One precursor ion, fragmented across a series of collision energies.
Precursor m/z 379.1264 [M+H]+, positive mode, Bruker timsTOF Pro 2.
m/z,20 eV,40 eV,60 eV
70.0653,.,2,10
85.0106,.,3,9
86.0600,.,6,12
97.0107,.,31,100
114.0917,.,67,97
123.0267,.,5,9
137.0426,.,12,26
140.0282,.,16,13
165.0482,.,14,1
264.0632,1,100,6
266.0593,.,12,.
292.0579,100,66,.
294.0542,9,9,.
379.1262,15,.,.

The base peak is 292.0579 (C13H14N3OS2+) when the collision energy is low and 97.0107 (C5H5S+) when it is high.
{"formula": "C17H22N4O2S2", "smiles": "CC(Sc1nnc(Cc2cccs2)n1C1CC1)C(=O)N1CCOCC1"}
